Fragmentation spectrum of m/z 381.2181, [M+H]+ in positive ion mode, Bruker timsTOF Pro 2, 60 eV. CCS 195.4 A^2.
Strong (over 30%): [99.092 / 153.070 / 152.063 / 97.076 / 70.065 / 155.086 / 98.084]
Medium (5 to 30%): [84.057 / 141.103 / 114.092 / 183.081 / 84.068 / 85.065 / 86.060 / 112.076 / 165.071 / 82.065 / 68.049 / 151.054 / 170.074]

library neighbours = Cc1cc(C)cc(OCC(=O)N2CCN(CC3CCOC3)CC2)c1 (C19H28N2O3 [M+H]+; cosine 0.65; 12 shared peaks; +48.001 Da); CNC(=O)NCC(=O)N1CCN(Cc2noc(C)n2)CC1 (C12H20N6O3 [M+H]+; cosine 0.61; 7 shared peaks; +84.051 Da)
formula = C23H28N2O3
smiles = O=C(COc1ccc(-c2ccccc2)cc1)N1CCN(CC2CCCO2)CC1
